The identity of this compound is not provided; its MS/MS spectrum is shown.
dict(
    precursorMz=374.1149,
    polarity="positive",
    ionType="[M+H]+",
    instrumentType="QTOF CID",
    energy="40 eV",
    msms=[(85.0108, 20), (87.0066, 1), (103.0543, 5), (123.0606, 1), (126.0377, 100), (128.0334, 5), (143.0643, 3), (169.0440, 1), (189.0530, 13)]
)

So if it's [M+H]+, the molecule itself is 374.1149 - 1.0073 = 373.1076 Da.
Accurate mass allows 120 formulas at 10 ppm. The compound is C16H18F3N3O2S (+1.2 ppm, 8 rings plus double bonds).
Proposed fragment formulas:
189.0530 C9H8F3O+, loss of C7H11N3OS
126.0377 C6H8NS+, loss of C10H11F3N2O2
103.0543 C8H7+, loss of C8H12F3N3O2S
Bond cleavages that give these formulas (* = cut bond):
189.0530 *C(C)c1ccc(OC(F)(F)F)cc1
126.0377 *Cc1nc(C)sc1C
103.0543 *c1ccc(C(*)C)cc1
Formula C16H18F3N3O2S - structure Cc1nc(CNC(=O)NC(C)c2ccc(OC(F)(F)F)cc2)c(C)s1.
